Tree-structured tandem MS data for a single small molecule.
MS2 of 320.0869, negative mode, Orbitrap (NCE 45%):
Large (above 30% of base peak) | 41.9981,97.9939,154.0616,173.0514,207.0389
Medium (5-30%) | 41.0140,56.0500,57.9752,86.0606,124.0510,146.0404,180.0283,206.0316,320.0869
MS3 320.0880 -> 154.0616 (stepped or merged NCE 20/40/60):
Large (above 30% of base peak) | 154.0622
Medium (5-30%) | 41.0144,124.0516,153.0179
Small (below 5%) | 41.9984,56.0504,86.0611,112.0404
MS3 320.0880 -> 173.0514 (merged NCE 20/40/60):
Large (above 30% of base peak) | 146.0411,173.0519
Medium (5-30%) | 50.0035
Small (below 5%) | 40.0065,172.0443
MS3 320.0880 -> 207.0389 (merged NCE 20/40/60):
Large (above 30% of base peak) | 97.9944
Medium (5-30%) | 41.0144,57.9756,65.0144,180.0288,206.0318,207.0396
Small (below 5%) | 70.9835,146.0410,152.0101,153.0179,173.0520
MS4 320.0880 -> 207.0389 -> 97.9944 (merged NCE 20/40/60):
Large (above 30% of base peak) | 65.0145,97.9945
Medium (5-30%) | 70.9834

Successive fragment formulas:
C15H15FN3O2S- -(C5H7NO2)-> C10H8FN2S- -(C7H6F)-> C3H2N2S-
adduct: [M-H]-
formula: C15H16FN3O2S
smiles: O=C(Nc1ncc(Cc2cccc(F)c2)s1)N1CCOCC1
